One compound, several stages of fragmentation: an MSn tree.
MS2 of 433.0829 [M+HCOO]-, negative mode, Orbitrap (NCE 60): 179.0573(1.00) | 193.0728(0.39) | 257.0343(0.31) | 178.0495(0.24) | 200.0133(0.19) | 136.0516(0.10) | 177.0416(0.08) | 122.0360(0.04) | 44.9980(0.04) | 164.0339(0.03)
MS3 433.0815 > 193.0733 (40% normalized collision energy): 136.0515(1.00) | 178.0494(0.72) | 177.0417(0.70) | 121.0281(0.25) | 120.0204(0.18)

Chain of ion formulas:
C18H17N4O7S- -(C10H8O5S)-> C8H9N4O2-
1. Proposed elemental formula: C17H16N4O5S
2. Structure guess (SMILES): Cn1c(=O)c2c(nc(S(C)(=O)=O)n2C)n(CC#Cc2cccc(O)c2)c1=O
